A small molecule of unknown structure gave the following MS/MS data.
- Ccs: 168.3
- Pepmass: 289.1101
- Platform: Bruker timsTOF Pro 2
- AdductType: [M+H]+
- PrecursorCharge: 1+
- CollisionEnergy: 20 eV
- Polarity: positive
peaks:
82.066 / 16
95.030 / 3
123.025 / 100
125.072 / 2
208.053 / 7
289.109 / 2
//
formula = C14H13FN4O2
smiles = C(CC)(CC#N)NC(=O)c1noc(-c2ccc(F)cc2)n1
